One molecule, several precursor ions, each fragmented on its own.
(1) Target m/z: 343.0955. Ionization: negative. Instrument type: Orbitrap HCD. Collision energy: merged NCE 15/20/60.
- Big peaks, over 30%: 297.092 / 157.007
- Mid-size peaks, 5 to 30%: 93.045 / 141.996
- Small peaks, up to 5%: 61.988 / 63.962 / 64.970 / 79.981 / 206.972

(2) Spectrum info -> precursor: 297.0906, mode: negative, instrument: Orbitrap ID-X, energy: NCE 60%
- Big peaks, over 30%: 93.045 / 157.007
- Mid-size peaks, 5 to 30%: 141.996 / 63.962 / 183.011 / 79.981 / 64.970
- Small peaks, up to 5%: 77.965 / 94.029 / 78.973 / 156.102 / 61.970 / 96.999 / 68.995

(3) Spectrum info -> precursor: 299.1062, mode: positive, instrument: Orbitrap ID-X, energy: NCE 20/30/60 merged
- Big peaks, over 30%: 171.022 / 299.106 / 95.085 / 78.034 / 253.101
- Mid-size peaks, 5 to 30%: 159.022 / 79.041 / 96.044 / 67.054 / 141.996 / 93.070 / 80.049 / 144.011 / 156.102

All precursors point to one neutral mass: 298.0973 from 343.0955 as [M+HCOO]-, 298.0979 from 297.0906 as [M-H]-, 298.0989 from 299.1062 as [M+H]+.
Question: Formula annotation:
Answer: C13H18N2O4S
Question: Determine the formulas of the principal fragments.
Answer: from the [M-H]- precursor, 183.011 C8H7O3S-; 157.007 C5H5N2O2S-; 141.996 C5H4NO2S-; 79.981 H2NO2S-; 63.962 O2S-
Question: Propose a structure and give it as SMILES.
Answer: O=C(O)C1CCC(CNS(=O)(=O)c2cccnc2)CC1
